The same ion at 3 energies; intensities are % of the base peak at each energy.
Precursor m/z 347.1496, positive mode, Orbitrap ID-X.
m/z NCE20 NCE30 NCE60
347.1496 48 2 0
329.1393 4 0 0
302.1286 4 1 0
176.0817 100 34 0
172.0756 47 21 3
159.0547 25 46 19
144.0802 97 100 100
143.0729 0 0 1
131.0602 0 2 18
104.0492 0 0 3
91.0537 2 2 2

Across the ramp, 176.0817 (C9H10N3O+) is the base peak at the low end and 144.0802 (C10H10N+) at the high end.
{"adduct": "[M+H]+", "fragments": "176.0817 C9H10N3O+, 172.0756 C11H10NO+, 159.0547 C9H7N2O+, 144.0802 C10H10N+, 131.0602 C8H7N2+", "formula": "C20H18N4O2", "smiles": "Cn1cc(CC(=O)NCc2nccnc2-c2ccco2)c2ccccc21"}
